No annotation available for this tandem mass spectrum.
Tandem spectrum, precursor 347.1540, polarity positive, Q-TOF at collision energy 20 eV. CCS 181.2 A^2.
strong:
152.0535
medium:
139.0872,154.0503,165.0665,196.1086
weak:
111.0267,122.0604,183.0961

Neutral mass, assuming [M+H]+: 347.1540 - 1.0073 = 346.1467 Da.
Mass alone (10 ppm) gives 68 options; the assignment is C17H22N4O2S, error +1.1 ppm, RDBE 9.
Fragment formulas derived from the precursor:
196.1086 C9H14N3O2+, loss of C8H9NS
183.0961 C9H15N2S+, loss of C8H8N2O2
165.0665 C8H9N2O2+, loss of C9H14N2S
152.0535 C8H10NS+, loss of C9H13N3O2
139.0872 C7H11N2O+, loss of C10H12N2OS
Identified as COc1cccc(CNC(=O)N(C)C2CCCc3nc(C)sc32)n1 (molecular formula C17H22N4O2S).
